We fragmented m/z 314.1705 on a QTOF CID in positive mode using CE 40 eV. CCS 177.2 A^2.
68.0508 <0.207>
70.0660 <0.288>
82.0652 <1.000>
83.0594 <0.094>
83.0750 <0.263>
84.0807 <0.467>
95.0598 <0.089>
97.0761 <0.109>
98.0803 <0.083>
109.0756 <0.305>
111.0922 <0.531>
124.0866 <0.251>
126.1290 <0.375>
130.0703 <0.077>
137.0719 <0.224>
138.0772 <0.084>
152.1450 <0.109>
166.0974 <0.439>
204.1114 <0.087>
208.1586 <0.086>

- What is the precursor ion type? [M+Na]+
- Monoisotopic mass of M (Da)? 291.1808
- Which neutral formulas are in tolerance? C13H21N7O (+1.8 ppm), C11H26N5O2P (-3.9 ppm), C18H23F2N (+4.9 ppm), C8H21F4N7 (+6.3 ppm), C17H25NO3 (-7.4 ppm); 13 CHNOPSFCl formulas within 10 ppm
- Neutral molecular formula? C13H21N7O
- Annotated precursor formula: C13H21N7NaO+
- Which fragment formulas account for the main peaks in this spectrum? 166.0974 C8H12N3O+, 124.0866 C6H10N3+, 111.0922 C6H11N2+, 109.0756 C6H9N2+, 84.0807 C5H10N+, 83.0750 C5H9N+, 82.0652 C5H8N+, 70.0660 C4H8N+
- Write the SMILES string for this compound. C1CCC(c2noc(C)n2)N1Cc1nnnn1CCCC
- What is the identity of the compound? 1-butyl-5-{[2-(5-methyl-1,2,4-oxadiazol-3-yl)pyrrolidin-1-yl]methyl}-1H-1,2,3,4-tetrazole
